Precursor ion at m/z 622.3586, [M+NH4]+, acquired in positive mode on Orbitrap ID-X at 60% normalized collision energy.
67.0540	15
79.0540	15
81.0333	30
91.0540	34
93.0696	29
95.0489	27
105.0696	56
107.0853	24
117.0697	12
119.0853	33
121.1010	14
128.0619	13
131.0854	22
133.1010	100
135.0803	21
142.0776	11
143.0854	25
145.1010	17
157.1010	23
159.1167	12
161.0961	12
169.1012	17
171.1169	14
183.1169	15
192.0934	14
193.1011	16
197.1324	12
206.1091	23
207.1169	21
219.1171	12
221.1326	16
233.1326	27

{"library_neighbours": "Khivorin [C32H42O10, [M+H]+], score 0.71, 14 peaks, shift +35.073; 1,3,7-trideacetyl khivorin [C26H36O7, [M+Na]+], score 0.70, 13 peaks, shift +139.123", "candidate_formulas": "C33H48O10 (0.0 ppm), C34H44N4O6 (-2.2 ppm), C32H46ClF5N2O (+4.8 ppm); 192 CHNOPSFCl formulas within 5 ppm", "formula": "C33H48O10", "fragments": "133.1010 C10H13+, 105.0696 C8H9+, 91.0540 C7H7+", "rdbe": "10", "np_class": "Terpenoids > Diterpenoids > Taxane diterpenoids", "smiles": "C=C1C(OC(C)=O)CCC2(C)C(OC(C)=O)C(OC(C)=O)C3=C(C)CC(OC(=O)C(C)CC)C(C(OC(C)=O)C12)C3(C)C", "reported_from": "Taxus wallichiana"}
